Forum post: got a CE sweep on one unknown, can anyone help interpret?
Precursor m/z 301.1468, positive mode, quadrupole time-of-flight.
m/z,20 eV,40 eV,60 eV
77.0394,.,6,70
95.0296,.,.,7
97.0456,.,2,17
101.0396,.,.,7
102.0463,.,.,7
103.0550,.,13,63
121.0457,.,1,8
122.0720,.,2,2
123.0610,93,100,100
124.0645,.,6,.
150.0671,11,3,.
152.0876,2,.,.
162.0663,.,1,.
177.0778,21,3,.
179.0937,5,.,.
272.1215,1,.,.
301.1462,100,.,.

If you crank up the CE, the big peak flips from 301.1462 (C16H18FN4O+) to 123.0610 (C8H8F+).
Adduct	[M+H]+
Fragments	177.0778 C8H9N4O+, 150.0671 C7H8N3O+, 123.0610 C8H8F+, 97.0456 C6H6F+
Formula	C16H17FN4O
Smiles	Cc1ccc(F)cc1CNCCc1nnc(-c2ccco2)[nH]1
